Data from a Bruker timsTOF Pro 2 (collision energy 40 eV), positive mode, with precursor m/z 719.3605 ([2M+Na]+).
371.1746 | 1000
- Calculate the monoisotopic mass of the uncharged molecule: 348.1849
- Based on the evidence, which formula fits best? C19H25FN2O3
- Calculate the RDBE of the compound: 8
